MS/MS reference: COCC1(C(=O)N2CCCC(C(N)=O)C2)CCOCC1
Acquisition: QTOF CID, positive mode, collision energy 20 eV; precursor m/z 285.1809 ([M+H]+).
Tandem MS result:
# >30%
97.0656 129.0932 157.0872 285.1818
# 5-30%
253.1554 268.1551
# <5%
111.0923 238.1440
